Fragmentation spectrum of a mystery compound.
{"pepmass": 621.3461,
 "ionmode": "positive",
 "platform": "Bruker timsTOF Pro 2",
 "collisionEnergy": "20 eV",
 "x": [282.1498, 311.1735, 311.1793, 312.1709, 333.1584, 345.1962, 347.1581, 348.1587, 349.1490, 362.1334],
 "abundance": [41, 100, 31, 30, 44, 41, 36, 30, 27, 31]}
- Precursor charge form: [2M+H]+
- Precursor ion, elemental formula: C38H45N4O4+
- Which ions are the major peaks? 311.1735 C19H23N2O2+; 282.1498 C18H20NO2+
- Suggest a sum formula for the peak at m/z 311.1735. C19H23N2O2+
- Give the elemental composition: C19H22N2O2
- Which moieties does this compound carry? phenol, urea, benzene ring
- Structure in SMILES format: CC1(C)CN(C(=O)NCc2cccc(O)c2)C1c1ccccc1
